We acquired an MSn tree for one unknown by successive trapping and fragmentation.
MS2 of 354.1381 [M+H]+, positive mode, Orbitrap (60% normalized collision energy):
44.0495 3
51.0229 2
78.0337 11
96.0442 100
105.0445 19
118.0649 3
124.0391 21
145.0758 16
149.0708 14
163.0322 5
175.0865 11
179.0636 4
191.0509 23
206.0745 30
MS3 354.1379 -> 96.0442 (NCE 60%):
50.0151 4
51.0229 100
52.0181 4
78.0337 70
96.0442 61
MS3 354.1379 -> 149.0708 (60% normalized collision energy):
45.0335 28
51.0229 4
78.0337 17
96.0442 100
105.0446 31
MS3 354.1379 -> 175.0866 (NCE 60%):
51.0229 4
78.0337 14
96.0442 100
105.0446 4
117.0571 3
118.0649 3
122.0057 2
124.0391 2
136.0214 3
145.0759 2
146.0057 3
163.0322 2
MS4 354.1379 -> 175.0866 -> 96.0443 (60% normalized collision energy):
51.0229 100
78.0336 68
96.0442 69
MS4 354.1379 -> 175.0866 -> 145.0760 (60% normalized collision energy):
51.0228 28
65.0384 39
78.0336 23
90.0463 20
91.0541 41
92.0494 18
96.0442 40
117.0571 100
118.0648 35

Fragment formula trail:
C18H20N5OS+ -(C13H14N4S)-> C5H6NO+
C18H20N5OS+ -(C10H11N3S)-> C8H9N2O+
C18H20N5OS+ -(C8H9N3S)-> C10H11N2O+ -(C5H5N)-> C5H6NO+
C18H20N5OS+ -(C8H9N3S)-> C10H11N2O+ -(CH2O)-> C9H9N2+
Question: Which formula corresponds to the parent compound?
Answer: C18H19N5OS
Question: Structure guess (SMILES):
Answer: C1CN(c2ncnc3sc(CC)cc23)CCN1C(=O)c1ccccn1
Question: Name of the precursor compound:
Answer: 1-{6-ethylthieno[2,3-d]pyrimidin-4-yl}-4-(pyridine-2-carbonyl)piperazine
